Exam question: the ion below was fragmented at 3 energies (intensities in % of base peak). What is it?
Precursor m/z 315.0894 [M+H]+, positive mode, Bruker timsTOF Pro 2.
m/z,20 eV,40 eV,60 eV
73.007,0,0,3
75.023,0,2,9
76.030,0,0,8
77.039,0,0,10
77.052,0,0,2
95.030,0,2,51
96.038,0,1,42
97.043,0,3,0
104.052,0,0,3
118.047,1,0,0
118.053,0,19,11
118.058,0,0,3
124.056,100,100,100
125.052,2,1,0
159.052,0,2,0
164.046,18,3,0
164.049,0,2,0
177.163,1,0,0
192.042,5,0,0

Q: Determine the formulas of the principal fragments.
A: 164.046 C7H6N3O2+; 124.056 C7H7FN+; 118.053 C7H6N2+; 95.030 C6H4F+; 77.039 C6H5+
Q: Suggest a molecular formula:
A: C15H11FN4O3
Q: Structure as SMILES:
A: c1ccc(-c2noc(CNc3cccc(F)c3)n2)cc1[N+](=O)[O-]
